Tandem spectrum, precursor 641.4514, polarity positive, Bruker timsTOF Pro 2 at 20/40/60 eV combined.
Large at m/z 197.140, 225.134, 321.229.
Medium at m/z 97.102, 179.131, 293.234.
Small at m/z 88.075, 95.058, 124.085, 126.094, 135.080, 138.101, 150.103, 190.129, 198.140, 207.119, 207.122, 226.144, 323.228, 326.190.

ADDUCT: [2M+H]+
FORMULA: C17H28N4O2
SMILES: Cn1cc(N2CCN(CCOC3CCCCCC3)CC2=O)cn1
